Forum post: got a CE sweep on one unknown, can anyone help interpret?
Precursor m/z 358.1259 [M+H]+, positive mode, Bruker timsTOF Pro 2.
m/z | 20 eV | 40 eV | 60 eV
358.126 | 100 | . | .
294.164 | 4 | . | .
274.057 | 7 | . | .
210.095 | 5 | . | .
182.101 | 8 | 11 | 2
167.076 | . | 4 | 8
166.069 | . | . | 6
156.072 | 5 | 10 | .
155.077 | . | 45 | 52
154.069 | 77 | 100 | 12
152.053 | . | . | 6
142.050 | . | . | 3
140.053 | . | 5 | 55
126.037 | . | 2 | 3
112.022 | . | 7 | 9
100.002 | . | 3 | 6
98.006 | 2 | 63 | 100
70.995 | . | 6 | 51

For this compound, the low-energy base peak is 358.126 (C15H24N3O3S2+) and the high-energy base peak is 98.006 (C4H4NS+).
{"formula": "C15H23N3O3S2", "smiles": "CC(C)c1noc(C(C)S(=O)(=O)Cc2csc(C(C)(C)C)n2)n1"}
